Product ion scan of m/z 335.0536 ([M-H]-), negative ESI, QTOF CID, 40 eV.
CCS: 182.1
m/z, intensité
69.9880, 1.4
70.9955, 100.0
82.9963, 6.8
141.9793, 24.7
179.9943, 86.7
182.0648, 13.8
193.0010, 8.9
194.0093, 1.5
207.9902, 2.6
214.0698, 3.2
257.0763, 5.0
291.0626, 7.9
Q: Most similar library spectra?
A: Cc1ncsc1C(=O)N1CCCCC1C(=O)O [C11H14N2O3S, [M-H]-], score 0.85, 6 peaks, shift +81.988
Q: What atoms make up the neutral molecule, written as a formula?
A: C15H16N2O3S2
Q: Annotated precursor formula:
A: C15H15N2O3S2-
Q: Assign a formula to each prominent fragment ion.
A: 291.0626 C14H15N2OS2-, 179.9943 C8H6NS2-, 82.9963 C4H3S-
Q: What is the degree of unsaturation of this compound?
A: 9
Q: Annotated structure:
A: Cc1nc(-c2cccs2)sc1C(=O)N1CCCCC1C(=O)O
